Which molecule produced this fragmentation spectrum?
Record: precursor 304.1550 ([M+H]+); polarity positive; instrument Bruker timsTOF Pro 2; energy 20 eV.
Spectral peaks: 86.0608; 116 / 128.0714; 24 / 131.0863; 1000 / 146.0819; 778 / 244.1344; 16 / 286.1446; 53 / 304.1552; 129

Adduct [M+H]+ -> M = 304.1550 - 1.0073 = 303.1477 Da
10 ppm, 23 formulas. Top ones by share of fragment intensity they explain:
C17H21NO4 +2.2 ppm, 100%
C11H22N5O3P +5.6 ppm, 100%
C10H18FN7O3 +7.3 ppm, 100%
Fragment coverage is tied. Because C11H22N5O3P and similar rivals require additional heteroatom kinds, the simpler C17H21NO4 is chosen (+2.2 ppm; RDBE 8).
Which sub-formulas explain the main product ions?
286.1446 C17H20NO3+, loss of water (H2O)
146.0819 C6H12NO3+, loss of C11H10O
131.0863 C10H11+, loss of C7H11NO4
86.0608 C4H8NO+, loss of C13H14O3
Compound: 2-[4-(1,2,3,4-tetrahydronaphthalene-1-carbonyl)morpholin-3-yl]acetic acid. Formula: C17H21NO4. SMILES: O=C(O)CC1COCCN1C(=O)C1CCCc2ccccc21.
